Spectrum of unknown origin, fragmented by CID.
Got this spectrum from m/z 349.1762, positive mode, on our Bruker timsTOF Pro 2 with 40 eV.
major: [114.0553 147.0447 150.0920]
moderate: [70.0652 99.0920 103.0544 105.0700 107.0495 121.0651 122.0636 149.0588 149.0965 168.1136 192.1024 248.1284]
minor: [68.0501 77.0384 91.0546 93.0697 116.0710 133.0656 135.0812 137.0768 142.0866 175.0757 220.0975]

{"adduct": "[M+H]+", "neutral_mass": "348.1685", "precursor_ion": "C18H25N2O5+", "fragments": "192.1024 C11H14NO2+, 150.0920 C9H12NO+, 147.0447 C9H7O2+, 121.0651 C8H9O+, 114.0553 C5H8NO2+", "diagnostic_ions": "70.0652 = pyrrolinium (proline/pyrrolidine immonium)", "formula": "C18H24N2O5", "rdbe": "8", "groups": "carboxylic acid; amide; benzene ring; pyrrolidine", "smiles": "CCOc1ccccc1C(CC(=O)N1CCCC1C(=O)O)NC(C)=O"}
